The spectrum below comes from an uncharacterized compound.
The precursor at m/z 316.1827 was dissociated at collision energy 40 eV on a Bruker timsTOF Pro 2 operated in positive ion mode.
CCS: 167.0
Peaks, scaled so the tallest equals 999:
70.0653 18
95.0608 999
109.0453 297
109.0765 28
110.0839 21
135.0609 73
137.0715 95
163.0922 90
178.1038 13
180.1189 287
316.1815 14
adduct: [M+H]+
formula: C18H22FN3O
groups: amide, benzene ring, pyrrolidine, pyrazole, aryl fluoride
smiles: c1(F)ccc(CC2CCCN2C(=O)CCc2cnn(C)c2)cc1
